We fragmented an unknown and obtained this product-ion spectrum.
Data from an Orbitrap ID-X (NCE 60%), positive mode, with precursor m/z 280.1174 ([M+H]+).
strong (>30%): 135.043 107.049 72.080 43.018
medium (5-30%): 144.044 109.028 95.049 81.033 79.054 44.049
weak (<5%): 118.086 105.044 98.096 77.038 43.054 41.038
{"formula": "C14H17NO5", "smiles": "CCCN(CC(=O)O)C(=O)C1COc2ccccc2O1"}
